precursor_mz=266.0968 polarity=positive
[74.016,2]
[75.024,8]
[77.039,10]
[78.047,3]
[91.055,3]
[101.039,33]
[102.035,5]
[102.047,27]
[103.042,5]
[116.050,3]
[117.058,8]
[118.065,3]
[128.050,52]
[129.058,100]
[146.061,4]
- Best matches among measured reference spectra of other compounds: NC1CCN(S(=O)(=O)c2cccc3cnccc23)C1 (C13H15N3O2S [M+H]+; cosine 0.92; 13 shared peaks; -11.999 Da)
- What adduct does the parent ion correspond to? [M+H]+
- Predicted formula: C12H15N3O2S
- Formula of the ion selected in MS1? C12H16N3O2S+
- From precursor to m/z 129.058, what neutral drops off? C3H9N2O2S
- Give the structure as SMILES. NCCCNS(=O)(=O)c1cccc2cnccc12
- Which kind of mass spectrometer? Bruker timsTOF Pro 2
- Collision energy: 60 eV
